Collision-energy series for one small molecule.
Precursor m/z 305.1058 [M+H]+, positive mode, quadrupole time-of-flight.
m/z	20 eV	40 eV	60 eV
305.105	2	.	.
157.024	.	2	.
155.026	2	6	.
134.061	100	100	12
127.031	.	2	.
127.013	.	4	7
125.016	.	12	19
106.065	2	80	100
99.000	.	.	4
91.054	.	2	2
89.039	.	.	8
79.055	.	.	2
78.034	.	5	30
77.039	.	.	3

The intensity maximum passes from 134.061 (C8H8NO+) at low energy to 106.065 (C7H8N+) at high energy.
Annotate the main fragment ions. 134.061 C8H8NO+, 125.016 C7H6Cl+, 106.065 C7H8N+, 78.034 C5H4N+. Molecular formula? C16H17ClN2O2. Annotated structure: COc1cccc(Cl)c1CNC(=O)CCc1ccccn1.
